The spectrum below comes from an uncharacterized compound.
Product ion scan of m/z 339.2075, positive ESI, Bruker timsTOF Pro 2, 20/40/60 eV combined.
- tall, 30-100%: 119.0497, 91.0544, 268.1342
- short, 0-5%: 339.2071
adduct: [M+H]+
formula: C21H26N2O2
groups: amide; methoxy; tertiary amine; benzene ring; pyrrolidine
smiles: COc1ccc(C(CNC(=O)c2ccccc2C)N2CCCC2)cc1
